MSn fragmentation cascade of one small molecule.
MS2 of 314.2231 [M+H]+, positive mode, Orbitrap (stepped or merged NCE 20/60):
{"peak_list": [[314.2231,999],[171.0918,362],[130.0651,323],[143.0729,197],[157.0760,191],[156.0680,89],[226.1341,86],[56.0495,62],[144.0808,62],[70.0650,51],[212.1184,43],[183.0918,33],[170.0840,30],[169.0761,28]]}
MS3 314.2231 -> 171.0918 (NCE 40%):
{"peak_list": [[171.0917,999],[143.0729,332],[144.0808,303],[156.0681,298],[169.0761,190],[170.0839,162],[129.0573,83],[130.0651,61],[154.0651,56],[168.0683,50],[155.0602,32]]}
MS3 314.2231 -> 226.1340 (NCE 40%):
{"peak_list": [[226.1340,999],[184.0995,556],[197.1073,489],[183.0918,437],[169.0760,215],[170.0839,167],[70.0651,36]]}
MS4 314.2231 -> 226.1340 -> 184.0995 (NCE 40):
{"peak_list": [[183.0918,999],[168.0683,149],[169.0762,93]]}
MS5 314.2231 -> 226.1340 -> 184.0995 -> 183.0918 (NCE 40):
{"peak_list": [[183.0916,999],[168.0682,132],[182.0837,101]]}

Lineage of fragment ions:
C19H28N3O+ -(C8H17NO)-> C11H11N2+
C19H28N3O+ -(C5H12O)-> C14H16N3+ -(C2H4N)-> C12H12N2+ -(H)-> C12H11N2+
1. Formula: C19H27N3O
2. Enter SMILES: CC(C)(C)C(O)CN1CCN(c2ccnc3ccccc23)CC1
